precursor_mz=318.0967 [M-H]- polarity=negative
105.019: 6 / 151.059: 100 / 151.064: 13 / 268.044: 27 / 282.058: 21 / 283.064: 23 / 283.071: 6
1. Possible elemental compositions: C17H18FNO2S (-0.8 ppm), C12H18F5NOS (+3.3 ppm), C12H14ClN9 (-6.6 ppm); 56 CHNOPSFCl formulas within 10 ppm
2. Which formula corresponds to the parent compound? C17H18FNO2S
3. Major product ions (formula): 283.071 C16H13NO2S-; 282.058 C16H12NO2S-; 268.044 C15H10NO2S-; 151.064 C8H9NO2-; 151.059 C9H11S-
4. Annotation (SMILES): COc1cccc(F)c1NC(=O)c1cc2c(s1)CCC(C)C2
5. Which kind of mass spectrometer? Bruker timsTOF Pro 2
6. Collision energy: 40 eV
7. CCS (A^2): 180.8
